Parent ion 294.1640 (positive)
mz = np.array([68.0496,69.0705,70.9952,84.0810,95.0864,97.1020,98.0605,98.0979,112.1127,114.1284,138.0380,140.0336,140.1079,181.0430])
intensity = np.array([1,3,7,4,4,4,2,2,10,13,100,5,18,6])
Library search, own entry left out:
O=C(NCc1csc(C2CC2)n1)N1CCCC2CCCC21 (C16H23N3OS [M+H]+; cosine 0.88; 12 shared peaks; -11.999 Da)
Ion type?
[M+H]+
Which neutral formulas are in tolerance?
C15H23N3OS (+1.8 ppm), C10H18F3N7 (-2.9 ppm), C17H24ClNO (+7.1 ppm), C12H27N3OS2 (-9.7 ppm); 18 CHNOPSFCl formulas within 10 ppm
Which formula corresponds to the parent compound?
C15H23N3OS
Annotate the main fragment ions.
181.0430 C8H9N2OS+, 140.1079 C8H14NO+, 138.0380 C7H8NS+, 114.1284 C7H16N+, 112.1127 C7H14N+
Annotated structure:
O=C(NCc1csc(C2CC2)n1)N1CCCCCCC1
MS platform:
Bruker timsTOF Pro 2
CE:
40 eV
CCS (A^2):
170.4
